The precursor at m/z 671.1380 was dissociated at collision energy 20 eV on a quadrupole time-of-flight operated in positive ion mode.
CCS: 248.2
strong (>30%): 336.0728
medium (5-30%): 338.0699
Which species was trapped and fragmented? [2M+H]+
Formula: C16H17NO3S2
Q: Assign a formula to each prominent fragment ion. 336.0728 C16H18NO3S2+
